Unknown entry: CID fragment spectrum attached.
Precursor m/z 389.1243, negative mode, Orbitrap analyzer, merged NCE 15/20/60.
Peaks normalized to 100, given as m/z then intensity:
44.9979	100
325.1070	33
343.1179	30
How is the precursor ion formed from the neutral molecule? [M+HCOO]-
Chemical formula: C19H20O6
What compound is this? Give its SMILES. C1(C)CC2OC(=O)C3=C2C(CCC3O)C12CC(c1ccoc1)OC2=O
Name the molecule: Teuflidin
Known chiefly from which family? Lamiaceae
